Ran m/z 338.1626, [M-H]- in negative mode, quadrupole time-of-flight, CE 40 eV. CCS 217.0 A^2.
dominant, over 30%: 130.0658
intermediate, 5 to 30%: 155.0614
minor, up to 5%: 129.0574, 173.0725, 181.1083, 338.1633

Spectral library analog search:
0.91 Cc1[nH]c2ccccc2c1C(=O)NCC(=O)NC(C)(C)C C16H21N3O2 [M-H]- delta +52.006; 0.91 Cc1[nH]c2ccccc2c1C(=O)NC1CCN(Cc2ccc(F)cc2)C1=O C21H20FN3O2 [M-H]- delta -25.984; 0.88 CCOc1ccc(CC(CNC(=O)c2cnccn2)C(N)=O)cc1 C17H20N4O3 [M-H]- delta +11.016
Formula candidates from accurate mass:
C10H23ClFN9O (+0.2 ppm), C18H21N5O2 (+1.0 ppm), C14H26FNO7 (+1.6 ppm), C13H21F4N5O (+4.9 ppm), C10H22FN7O5 (+9.5 ppm); 33 CHNOPSFCl formulas within 10 ppm
Candidate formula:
C18H21N5O2
Proposed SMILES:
COCc1nc2n(n1)CC(NC(=O)c1c[nH]c3cc(C)ccc13)CC2
